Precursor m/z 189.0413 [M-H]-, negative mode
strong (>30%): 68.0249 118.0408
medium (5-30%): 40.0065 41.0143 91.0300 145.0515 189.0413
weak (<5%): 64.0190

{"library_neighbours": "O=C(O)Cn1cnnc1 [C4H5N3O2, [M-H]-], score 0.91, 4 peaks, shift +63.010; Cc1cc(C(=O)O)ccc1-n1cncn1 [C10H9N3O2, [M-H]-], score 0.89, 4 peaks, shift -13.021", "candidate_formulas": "C8H14OS2 (-0.2 ppm), C5H10ClF3N2 (+0.6 ppm), C8H6N4O2 (-2.6 ppm), C7H10O6 (+4.4 ppm)", "formula": "C8H6N4O2", "fragments": "145.0515 C7H5N4-, 68.0249 C2H2N3-", "groups": "carboxylic acid, pyridine", "smiles": "O=C(O)c1ccnc(-n2cncn2)c1", "instrument": "Orbitrap ID-X, MSn scans merged into one pseudo-MS2", "collision_energy": "stepped or merged NCE 15/20/40/60"}
